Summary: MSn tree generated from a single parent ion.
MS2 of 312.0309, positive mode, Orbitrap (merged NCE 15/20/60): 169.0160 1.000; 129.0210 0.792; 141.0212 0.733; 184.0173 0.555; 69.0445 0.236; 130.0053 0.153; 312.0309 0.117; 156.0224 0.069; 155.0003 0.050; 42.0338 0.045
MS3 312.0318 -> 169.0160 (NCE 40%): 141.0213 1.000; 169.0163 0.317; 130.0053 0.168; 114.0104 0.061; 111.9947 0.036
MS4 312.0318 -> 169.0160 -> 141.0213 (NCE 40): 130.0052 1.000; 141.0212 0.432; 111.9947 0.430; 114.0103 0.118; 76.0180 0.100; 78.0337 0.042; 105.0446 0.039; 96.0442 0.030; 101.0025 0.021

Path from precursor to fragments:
C11H11ClN5O2S+ -(C4H5N3OS)-> C7H6ClN2O+ -(CO)-> C6H6ClN2+
Q: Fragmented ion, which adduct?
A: [M+H]+
Q: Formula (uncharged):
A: C11H10ClN5O2S
Q: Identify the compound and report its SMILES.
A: Cc1n[nH]c(SCC(=O)Nc2ccc(Cl)cn2)nc1=O
